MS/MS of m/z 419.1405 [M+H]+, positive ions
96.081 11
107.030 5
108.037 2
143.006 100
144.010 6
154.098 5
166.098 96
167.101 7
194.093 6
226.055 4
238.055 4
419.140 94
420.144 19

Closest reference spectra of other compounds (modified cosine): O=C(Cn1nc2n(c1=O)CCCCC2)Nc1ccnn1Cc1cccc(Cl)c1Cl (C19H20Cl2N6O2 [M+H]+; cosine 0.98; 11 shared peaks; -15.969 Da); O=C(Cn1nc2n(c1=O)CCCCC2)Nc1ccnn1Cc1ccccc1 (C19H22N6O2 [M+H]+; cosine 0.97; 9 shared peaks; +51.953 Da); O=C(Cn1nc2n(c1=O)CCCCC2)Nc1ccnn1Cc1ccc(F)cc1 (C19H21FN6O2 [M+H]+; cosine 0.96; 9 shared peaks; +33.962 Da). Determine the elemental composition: C19H20ClFN6O2. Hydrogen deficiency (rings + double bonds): 12. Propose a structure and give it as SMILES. O=C(Cn1nc2n(c1=O)CCCCC2)Nc1ccnn1Cc1ccc(Cl)c(F)c1. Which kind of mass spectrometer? Bruker timsTOF Pro 2. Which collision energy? 20/40/60 eV combined. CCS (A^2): 200.1.
